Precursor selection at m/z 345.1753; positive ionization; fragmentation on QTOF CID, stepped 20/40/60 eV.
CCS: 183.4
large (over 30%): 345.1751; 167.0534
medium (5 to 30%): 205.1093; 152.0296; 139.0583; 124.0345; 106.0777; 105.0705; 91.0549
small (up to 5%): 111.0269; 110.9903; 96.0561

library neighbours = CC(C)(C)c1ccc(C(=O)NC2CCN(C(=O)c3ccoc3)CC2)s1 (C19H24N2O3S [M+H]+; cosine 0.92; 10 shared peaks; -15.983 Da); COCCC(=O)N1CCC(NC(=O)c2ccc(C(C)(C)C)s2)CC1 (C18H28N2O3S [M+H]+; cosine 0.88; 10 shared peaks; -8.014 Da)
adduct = [M+H]+
candidate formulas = C18H24N4OS (+2.7 ppm), C10H28N6O3S2 (+4.6 ppm), C12H29ClN4O3S (+9.1 ppm); 50 CHNOPSFCl formulas within 10 ppm
formula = C18H24N4OS
name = N-[1-(5-tert-butylthiophene-2-carbonyl)piperidin-4-yl]pyridazin-3-amine
smiles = CC(C)(C)c1ccc(C(=O)N2CCC(Nc3cccnn3)CC2)s1
